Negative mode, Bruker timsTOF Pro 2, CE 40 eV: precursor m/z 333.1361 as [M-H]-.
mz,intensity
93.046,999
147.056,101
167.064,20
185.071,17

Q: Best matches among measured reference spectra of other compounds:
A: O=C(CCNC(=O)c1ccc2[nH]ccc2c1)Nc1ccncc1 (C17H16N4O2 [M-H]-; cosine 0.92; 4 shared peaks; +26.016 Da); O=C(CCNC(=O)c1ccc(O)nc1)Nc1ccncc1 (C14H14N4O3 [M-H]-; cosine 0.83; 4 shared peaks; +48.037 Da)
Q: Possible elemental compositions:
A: C16H27FO2S2 (-0.8 ppm), C19H18N4O2 (+1.2 ppm), C14H21F3N4S (-1.6 ppm), C12H23FN6S2 (+7.2 ppm), C19H23FO2S (+9.3 ppm); 58 CHNOPSFCl formulas within 10 ppm
Q: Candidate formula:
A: C19H18N4O2
Q: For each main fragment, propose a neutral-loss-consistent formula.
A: 147.056 C8H7N2O-, 93.046 C5H5N2-
Q: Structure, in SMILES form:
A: Cc1ccc2cccc(C(=O)NCCC(=O)Nc3ccncc3)c2n1
